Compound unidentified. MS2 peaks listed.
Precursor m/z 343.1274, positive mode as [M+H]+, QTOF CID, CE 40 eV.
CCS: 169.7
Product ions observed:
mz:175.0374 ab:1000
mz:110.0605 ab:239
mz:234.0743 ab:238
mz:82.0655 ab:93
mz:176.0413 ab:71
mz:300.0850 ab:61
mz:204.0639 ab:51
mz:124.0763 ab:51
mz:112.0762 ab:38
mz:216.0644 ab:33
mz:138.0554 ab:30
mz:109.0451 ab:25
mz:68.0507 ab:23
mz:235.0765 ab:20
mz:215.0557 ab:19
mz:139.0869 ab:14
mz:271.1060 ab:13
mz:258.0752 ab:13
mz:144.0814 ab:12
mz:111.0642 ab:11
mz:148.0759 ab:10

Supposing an [M+H]+ ion, M works out to 343.1274 - 1.0073 = 342.1201 Da.
Taking C16H17F3N2O3 from the 76 candidates at 10 ppm (+2.9 ppm error, RDBE 8).
Fragment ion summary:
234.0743 C10H11F3NO2+, loss of C6H7NO
204.0639 C9H9F3NO+, loss of C7H9NO2
175.0374 C8H6F3O+, loss of C8H12N2O2
138.0554 C7H8NO2+, loss of C9H10F3NO
112.0762 C6H10NO+, loss of C10H8F3NO2
110.0605 C6H8NO+, loss of C10H10F3NO2
82.0655 C5H8N+, loss of C11H10F3NO3
Substructures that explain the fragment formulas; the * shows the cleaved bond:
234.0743 *N(C)C(=O)Cc1ccc(OC(F)(F)F)cc1
175.0374 *Cc1ccc(OC(F)(F)F)cc1
112.0762 *Cc1c(C)noc1C
110.0605 *Cc1c(C)noc1C
Structure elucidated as Cc1noc(C)c1CN(C)C(=O)Cc1ccc(OC(F)(F)F)cc1; its formula is C16H17F3N2O3.
